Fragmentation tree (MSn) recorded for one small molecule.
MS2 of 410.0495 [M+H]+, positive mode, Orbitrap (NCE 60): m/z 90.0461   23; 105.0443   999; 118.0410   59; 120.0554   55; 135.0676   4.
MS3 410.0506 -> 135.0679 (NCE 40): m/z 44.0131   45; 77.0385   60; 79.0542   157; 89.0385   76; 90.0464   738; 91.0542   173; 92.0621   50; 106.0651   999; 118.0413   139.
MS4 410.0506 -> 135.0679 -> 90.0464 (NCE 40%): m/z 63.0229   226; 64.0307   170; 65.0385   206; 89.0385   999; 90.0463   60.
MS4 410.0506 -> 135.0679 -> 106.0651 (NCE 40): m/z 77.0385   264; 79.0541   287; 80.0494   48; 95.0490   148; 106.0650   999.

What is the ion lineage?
C20H17BrN3O2+ -(C12H8BrN2O)-> C8H9NO+ -(CH3NO)-> C7H6+
C20H17BrN3O2+ -(C12H8BrN2O)-> C8H9NO+ -(CHO)-> C7H8N+
- MolecularFormula: C20H16BrN3O2
- Structure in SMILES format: O=C(NN=Cc1ccncc1)c1ccc(COc2ccccc2Br)cc1
